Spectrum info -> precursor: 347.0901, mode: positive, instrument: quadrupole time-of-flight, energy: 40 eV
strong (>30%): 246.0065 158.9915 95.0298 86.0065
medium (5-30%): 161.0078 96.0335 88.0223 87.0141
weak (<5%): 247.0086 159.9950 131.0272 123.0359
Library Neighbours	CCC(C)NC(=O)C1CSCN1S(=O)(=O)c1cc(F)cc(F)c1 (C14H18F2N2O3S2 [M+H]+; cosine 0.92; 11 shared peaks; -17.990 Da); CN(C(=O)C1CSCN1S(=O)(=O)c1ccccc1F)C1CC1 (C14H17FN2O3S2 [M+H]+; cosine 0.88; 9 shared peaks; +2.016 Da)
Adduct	[M+H]+
Candidate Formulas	C13H19Cl2F3N2O (+0.5 ppm), C14H11FN6O4 (+0.7 ppm), C14H19FN2O3S2 (+2.1 ppm), C16H18Cl2F2N2 (+3.8 ppm), C17H18N2O2S2 (+5.4 ppm); 108 CHNOPSFCl formulas within 10 ppm
Formula	C14H19FN2O3S2
Fragments	158.9915 C6H4FO2S+, 95.0298 C6H4F+, 86.0065 C3H4NS+
Smiles	C1SCN(S(=O)(=O)c2cccc(F)c2)C1C(=O)NC(C)(C)C
